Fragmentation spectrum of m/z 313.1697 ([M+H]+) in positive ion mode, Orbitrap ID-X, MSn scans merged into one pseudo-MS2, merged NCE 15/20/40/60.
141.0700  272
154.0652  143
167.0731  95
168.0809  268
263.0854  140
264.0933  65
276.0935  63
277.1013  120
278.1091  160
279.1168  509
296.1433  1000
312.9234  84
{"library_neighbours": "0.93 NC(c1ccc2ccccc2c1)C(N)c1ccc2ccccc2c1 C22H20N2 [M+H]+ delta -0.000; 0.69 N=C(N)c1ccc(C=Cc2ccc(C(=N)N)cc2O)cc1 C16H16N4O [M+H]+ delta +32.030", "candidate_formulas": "C22H20N2 (-0.7 ppm), C9H19F3N8O (-3.1 ppm), C12H29N2O3PS (-3.9 ppm), C19H21FN2O (-4.4 ppm); 15 CHNOPSFCl formulas within 5 ppm", "formula": "C22H20N2", "fragments": "296.1433 C22H18N+; 279.1168 C22H15+; 278.1091 C22H14+; 168.0809 C12H10N+; 167.0731 C12H9N+; 154.0652 C11H8N+; 141.0700 C11H9+", "smiles": "c1ccc2c(C(N)C(N)c3cccc4ccccc34)cccc2c1"}
